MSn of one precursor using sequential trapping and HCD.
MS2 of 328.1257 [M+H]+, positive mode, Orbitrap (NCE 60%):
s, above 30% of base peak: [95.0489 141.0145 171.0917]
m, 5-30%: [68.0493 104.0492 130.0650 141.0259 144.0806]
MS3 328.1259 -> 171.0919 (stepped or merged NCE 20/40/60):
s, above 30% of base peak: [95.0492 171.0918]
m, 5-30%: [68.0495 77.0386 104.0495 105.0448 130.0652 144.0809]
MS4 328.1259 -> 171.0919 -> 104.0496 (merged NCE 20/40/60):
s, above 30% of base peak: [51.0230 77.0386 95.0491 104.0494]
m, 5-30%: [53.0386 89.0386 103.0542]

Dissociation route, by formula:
C18H16F2N3O+ -(C7H5F2NO)-> C11H11N2+
- Formula: C18H15F2N3O
- Structure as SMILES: O=C(NCCc1cnn(-c2ccccc2)c1)c1cccc(F)c1F
